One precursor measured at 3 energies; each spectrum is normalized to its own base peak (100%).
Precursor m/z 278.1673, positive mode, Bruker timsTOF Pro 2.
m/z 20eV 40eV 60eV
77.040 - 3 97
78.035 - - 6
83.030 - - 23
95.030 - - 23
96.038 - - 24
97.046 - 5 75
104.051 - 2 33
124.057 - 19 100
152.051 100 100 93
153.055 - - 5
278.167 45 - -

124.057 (C7H7FN+) becomes the base peak at high energy, while 152.051 (C8H7FNO+) holds that role at low energy.
Ion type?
[M+H]+
Candidate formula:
C15H20FN3O
Can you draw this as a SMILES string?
CNc1ccc(C(=O)N2CCCC3CNCC32)cc1F
